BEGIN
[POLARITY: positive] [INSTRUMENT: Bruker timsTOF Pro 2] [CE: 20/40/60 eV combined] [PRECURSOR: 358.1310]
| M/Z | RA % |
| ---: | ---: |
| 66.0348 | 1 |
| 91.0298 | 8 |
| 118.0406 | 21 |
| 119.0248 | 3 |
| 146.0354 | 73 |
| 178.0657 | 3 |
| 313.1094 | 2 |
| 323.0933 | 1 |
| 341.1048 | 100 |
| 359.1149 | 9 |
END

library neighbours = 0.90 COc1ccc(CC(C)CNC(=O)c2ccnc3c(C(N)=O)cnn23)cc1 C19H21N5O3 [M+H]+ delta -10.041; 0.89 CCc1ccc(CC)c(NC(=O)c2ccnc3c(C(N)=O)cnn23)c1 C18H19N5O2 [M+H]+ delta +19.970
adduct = [M+H]+
neutral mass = 357.1226
formula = C20H15N5O2
fragments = 341.1048 C20H13N4O2+, 146.0354 C7H4N3O+, 118.0406 C6H4N3+
smiles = NC(=O)c1cnn2c(C(=O)Nc3ccccc3-c3ccccc3)ccnc12
